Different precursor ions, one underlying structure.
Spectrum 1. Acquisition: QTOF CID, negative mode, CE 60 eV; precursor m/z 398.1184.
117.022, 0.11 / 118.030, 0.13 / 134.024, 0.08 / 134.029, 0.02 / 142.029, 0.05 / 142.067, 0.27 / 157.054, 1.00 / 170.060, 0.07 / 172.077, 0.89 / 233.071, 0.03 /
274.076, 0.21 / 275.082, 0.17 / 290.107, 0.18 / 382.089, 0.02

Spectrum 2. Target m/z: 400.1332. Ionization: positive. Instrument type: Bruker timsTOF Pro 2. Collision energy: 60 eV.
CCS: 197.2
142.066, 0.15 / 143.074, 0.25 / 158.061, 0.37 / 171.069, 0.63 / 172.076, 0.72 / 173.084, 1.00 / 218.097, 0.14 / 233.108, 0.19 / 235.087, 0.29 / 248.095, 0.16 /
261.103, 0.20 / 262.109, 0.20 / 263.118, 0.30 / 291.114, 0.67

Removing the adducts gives 399.1257 from 398.1184 as [M-H]-; 399.1259 from 400.1332 as [M+H]+.
- Best-fit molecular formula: C20H21N3O4S
- Which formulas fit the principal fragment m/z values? from the [M+H]+ precursor, 291.114 C18H15N2O2+, 263.118 C17H15N2O+, 173.084 C11H11NO+, 172.076 C11H10NO+, 158.061 C10H8NO+
- Which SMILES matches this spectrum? COc1ccc2nc(C)cc(C(=O)Nc3ccc(S(=O)(=O)N(C)C)cc3)c2c1
